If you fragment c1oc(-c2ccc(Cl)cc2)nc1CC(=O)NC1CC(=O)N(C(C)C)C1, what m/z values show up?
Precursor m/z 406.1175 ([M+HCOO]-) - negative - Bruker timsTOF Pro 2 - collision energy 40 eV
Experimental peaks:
#1 235.028 <100> (C11H8ClN2O2-)
#2 360.112 <24> (C18H19ClN3O3-)
#3 234.021 <5>
#4 123.020 <4> (C5H3N2O2-)
#5 192.022 <3> (C10H7ClNO-)
#6 154.007 <3>
CCS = 205.7
